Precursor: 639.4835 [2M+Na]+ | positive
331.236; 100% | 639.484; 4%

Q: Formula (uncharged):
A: C18H32N2O2
Q: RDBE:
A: 4
Q: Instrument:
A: Bruker timsTOF Pro 2
Q: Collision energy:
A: 20/40/60 eV combined
Q: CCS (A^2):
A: 257.6
